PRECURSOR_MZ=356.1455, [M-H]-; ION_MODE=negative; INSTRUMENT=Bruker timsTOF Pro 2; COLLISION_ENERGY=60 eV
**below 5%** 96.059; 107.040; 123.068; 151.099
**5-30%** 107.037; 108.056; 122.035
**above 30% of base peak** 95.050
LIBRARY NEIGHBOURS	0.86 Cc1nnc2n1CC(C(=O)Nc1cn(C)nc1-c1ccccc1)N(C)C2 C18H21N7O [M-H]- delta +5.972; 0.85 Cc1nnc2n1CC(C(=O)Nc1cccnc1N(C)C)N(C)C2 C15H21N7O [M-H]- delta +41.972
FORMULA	C14H18F3N7O
SMILES	N(C(=O)C1Cn2c(C)nnc2CN1C)c1cc(C)n(CC(F)(F)F)n1
